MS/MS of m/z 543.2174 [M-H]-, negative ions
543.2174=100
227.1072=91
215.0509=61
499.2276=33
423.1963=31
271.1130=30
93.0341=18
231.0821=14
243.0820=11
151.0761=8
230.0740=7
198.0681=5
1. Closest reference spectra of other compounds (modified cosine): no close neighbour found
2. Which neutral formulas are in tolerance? C20H37F5N2O7S (+0.9 ppm), C25H34F6O6 (-2.4 ppm), C33H33FO6 (-2.6 ppm), C21H38F6N2O3S2 (+3.4 ppm); 226 CHNOPSFCl formulas within 5 ppm
3. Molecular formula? C33H33FO6
4. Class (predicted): Benzenoids > Benzene and substituted derivatives > Diphenylethers
5. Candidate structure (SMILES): CCCc1c(OCCCOc2cc(O)c(-c3ccc(F)cc3)cc2CC)cccc1Oc1ccccc1C(=O)O
6. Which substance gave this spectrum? Etalocib
7. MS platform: Orbitrap ID-X
8. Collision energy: stepped or merged NCE 20/30/60
